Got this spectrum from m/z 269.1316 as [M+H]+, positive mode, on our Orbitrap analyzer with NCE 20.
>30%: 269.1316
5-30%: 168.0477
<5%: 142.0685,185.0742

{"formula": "C13H20N2O2S", "fragments": "168.0477 C8H10NOS+", "smiles": "CC(C)(C)c1ncc(C(=O)NCC2CCCO2)s1"}
